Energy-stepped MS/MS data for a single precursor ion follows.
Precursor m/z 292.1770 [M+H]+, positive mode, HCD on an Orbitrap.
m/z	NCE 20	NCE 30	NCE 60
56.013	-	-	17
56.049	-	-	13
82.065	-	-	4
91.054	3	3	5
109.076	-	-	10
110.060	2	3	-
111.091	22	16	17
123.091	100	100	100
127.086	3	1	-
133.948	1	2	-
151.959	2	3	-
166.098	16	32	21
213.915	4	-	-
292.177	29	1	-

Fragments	166.098 C8H12N3O+, 123.091 C7H11N2+, 111.091 C6H11N2+, 109.076 C6H9N2+, 56.049 C3H6N+, 56.013 C2H2NO+
Formula	C14H21N5O2
Smiles	CCc1onc(C)c1NC(=O)NCc1c(C)nn(C)c1C
